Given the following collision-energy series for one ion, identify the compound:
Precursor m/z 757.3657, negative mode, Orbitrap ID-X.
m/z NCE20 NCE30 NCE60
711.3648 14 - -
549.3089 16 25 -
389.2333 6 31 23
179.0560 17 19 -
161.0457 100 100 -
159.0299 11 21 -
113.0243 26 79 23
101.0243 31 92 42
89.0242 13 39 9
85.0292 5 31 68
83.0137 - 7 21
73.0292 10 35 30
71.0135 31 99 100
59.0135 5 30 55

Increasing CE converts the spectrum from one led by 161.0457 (C6H9O5-) to one led by 71.0135 (C3H3O2-).
1. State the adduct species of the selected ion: [M+HCOO]-
2. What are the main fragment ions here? 549.3089 C30H45O9-, 389.2333 C23H33O5-, 179.0560 C6H11O6-, 161.0457 C6H9O5-, 159.0299 C6H7O5-, 113.0243 C5H5O3-, 101.0243 C4H5O3-, 89.0242 C3H5O3-
3. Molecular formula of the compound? C36H56O14
4. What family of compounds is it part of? Steroids and steroid derivatives / Steroid lactones
5. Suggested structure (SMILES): COC1C(O)C(C)OC(OC2C(CO)OC(OC3CC(O)C4(C)C(CCC5C4CCC4(C)C(C6=CC(=O)OC6)CCC54O)C3)C(O)C2O)C1O
